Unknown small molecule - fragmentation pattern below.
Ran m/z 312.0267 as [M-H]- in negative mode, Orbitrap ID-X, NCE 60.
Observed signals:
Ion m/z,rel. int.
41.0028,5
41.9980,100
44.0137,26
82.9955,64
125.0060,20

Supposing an [M-H]- ion, M works out to 312.0267 + 1.0073 = 313.0340 Da.
formula_candidates=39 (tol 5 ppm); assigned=C14H13ClFNO2S; error=+0.1 ppm; rdbe=8
With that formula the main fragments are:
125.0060 C6H5OS-, loss of C8H7ClFNO
82.9955 C4H3S-, loss of C10H9ClFNO2
44.0137 CH2NO-, loss of C13H10ClFOS
41.9980 CNO-, loss of C13H12ClFOS; cyanate
41.0028 C2HO-, loss of C12H11ClFNOS
The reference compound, O=C(NCCC(O)c1cccs1)c1c(F)cccc1Cl, has the formula C14H13ClFNO2S.
